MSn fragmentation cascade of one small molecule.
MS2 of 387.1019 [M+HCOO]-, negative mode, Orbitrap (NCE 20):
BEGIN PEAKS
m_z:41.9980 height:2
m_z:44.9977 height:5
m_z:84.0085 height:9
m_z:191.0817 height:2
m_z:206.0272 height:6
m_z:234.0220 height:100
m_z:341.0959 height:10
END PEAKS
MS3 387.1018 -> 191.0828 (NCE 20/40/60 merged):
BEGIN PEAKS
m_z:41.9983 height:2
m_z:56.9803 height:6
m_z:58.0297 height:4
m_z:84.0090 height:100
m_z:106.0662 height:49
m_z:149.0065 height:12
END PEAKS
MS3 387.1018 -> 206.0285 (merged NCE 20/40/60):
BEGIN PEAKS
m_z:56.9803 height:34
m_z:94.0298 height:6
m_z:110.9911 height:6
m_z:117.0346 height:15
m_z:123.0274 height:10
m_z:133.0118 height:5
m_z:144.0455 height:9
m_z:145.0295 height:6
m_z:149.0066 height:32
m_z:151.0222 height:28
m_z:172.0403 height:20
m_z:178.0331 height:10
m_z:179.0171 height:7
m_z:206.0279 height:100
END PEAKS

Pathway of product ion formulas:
C19H19N2O5S- -(C9H8O3S)-> C10H11N2O2-
C19H19N2O5S- -(C9H11NO3)-> C10H8NO2S-
Formula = C18H18N2O3S
Smiles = Cc1ccccc1NC(=O)NCC(O)c1ccc(-c2ccco2)s1
